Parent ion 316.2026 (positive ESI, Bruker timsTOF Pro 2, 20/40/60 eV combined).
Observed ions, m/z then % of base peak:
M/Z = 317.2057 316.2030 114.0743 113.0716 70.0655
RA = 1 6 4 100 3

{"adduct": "[M+H]+", "formula": "C18H25N3O2", "fragments": "113.0716 C5H9N2O+, 70.0655 C4H8N+", "groups": "urea; benzene ring", "smiles": "Cc1nc(NC(=O)NC(Cc2ccccc2)C(C)(C)C)oc1C"}
